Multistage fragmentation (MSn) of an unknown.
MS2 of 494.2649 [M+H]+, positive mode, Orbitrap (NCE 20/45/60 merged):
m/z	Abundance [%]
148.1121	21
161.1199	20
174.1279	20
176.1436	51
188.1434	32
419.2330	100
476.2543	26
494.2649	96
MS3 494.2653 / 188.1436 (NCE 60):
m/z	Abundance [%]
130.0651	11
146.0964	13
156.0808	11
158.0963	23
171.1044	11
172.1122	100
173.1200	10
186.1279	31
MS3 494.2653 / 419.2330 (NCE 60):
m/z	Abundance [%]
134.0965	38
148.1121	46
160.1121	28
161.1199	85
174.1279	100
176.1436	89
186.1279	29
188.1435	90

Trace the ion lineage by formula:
C28H36N3O5+, minus C15H18N2O5 gives C13H18N+
C28H36N3O5+, minus C2H5NO2 gives C26H31N2O3+
Composition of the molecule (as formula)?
C28H35N3O5
Class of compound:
Organoheterocyclic compounds / Azaspirodecane derivatives
Name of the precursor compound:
Paraherquamide
What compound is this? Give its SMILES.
C1(C)(O)CCN2CC34CC5(C(=O)Nc6c5ccc5c6OC=CC(C)(C)O5)C(C)(C)C3CC21C(=O)N4C
Known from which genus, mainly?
Penicillium
